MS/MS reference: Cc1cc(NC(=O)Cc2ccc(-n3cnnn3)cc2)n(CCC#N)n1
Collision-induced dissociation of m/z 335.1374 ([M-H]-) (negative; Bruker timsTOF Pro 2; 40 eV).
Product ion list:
96.0570:52[C4H6N3-] 102.0347:5[C7H4N-] 104.0505:12[C7H6N-] 120.0203:5[C5H2N3O-] 122.0360:40[C5H4N3O-] 129.0460:99 130.0533:30 131.0616:45 156.0325:8 157.0408:100 200.0819:5 227.0939:3 254.1064:3
